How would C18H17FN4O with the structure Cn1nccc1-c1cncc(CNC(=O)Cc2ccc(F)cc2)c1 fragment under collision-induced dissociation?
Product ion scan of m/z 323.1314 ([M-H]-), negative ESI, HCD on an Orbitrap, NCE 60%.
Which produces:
>30%: m/z 158.072,109.045,41.998 [CNO-]
